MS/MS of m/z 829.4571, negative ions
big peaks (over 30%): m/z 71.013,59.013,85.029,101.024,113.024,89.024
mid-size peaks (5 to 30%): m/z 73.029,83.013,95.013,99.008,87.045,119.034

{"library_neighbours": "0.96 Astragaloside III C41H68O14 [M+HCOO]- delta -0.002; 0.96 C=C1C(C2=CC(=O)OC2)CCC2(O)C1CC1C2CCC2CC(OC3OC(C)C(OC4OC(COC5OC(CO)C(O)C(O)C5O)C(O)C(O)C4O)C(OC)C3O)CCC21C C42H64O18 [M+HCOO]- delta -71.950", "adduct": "[M+HCOO]-", "neutral_mass": "784.4609", "formula": "C41H68O14", "fragments": "113.024 C5H5O3-; 101.024 C4H5O3-; 85.029 C4H5O2-; 71.013 C3H3O2-; 59.013 C2H3O2-", "diagnostic_ions": "113.024 = hexuronic-acid or hexose ring fragment; 59.013 = acetate or sugar cross-ring ion", "rdbe": "8", "groups": "alcohol, glycoside, steroid-type tetracycle", "name": "Isoastragaloside IV", "smiles": "C1CC(OC2OCC(O)C(O)C2O)C(C)(C)C2C(O)CC3C4(C)CC(O)C(C5(C)CCC(C(C)(C)OC6OC(CO)C(O)C(O)C6O)O5)C4(C)CCC34CC124", "main_family": "Fabaceae", "instrument": "Orbitrap ID-X", "collision_energy": "60% (normalized)"}
